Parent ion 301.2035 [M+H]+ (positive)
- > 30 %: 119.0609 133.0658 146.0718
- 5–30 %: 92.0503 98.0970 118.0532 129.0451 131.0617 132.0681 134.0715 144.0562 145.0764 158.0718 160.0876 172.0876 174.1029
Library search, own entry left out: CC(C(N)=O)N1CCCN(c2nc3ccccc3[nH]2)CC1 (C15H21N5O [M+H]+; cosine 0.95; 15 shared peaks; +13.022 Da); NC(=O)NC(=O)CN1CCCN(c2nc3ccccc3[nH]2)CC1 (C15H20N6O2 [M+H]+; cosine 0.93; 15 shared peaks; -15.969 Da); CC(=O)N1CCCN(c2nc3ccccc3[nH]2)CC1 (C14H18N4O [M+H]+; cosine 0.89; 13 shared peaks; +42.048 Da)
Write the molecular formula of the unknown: C17H24N4O
Give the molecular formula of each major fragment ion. 172.0876 C10H10N3+; 160.0876 C9H10N3+; 146.0718 C8H8N3+; 119.0609 C7H7N2+; 118.0532 C7H6N2+
Loss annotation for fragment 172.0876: C7H15NO
Annotation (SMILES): c1ccc2[nH]c(N3CCCN(C4CCOCC4)CC3)nc2c1
MS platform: Bruker timsTOF Pro 2
CE: 60 eV
Collision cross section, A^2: 172.3
